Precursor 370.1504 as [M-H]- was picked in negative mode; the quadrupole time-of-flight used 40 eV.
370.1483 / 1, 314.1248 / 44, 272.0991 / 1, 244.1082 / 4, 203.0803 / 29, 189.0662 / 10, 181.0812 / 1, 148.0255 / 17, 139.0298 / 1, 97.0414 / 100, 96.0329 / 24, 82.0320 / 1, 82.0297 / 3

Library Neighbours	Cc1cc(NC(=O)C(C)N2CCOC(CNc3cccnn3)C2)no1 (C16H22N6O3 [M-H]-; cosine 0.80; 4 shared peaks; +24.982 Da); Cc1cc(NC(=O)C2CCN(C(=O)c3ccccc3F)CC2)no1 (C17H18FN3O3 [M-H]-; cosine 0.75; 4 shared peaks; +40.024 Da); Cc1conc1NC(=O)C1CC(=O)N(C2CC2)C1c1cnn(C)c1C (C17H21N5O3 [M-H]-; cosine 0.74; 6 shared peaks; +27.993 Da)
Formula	C16H20F3N5O2
Fragments	314.1248 C13H15F3N5O-; 203.0803 C9H10F3N2-; 189.0662 C10H9N2O2-
Smiles	FC(F)(F)c1cn2c(n1)CCC(CN(C)CC(=O)Nc1cc(C)on1)C2
